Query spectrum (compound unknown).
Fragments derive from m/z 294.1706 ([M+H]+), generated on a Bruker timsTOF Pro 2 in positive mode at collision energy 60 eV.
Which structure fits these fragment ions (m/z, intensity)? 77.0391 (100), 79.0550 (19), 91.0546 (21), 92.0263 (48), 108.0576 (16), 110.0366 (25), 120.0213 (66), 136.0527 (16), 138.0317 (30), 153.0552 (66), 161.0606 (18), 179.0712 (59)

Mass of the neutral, [M+H]+ basis: 294.1706 - 1.0073 = 293.1633 Da
Candidates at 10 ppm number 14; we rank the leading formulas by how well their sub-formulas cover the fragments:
C16H23NO4 +2.1 ppm, 100%
C11H24ClN5O2 +5.0 ppm, 62%
C9H20FN7O3 +7.4 ppm, 61%
C9H23N7O2S -0.2 ppm, 48%
C10H24N5O3P +5.6 ppm, 45%
The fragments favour C16H23NO4 (+2.1 ppm; RDBE 6).
Identify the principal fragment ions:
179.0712 C10H11O3+, loss of C6H13NO
153.0552 C8H9O3+, loss of C8H15NO
120.0213 C7H4O2+, loss of C9H20NO2
110.0366 C6H6O2+, loss of C10H18NO2
92.0263 C6H4O+, loss of C10H20NO3
91.0546 C7H7+, loss of C9H17NO4; benzyl/tropylium
77.0391 C6H5+, loss of C10H19NO4; phenyl
Output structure COc1cc(CNCC2(O)CCCC2)cc2c1OCCO2, formula C16H23NO4.
